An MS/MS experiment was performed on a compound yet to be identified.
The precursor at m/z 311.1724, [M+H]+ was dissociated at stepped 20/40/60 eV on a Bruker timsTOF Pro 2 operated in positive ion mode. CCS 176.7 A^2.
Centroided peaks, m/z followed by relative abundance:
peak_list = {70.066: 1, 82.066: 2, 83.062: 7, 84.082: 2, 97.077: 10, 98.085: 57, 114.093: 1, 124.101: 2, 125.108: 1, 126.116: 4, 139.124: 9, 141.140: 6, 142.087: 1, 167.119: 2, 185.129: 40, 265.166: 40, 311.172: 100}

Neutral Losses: CH2O2 (formic acid (or H2O + CO)) to 265.166
Formula: C14H22N4O4
Smiles: N1(C(CC)C(=O)O)CCN(CC(=O)Nc2cc(C)on2)CC1
Name: 2-(4-{[(5-methyl-1,2-oxazol-3-yl)carbamoyl]methyl}piperazin-1-yl)butanoic acid
